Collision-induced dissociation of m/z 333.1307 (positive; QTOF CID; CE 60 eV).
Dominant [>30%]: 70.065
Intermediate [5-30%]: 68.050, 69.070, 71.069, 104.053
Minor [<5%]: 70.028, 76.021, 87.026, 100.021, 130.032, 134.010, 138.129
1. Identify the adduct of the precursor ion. [M+H]+
2. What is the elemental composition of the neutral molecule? C14H24N2O3S2
3. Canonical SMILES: O=C(C1CCCN1S(=O)(=O)C1CCCC1)N1CCSCC1
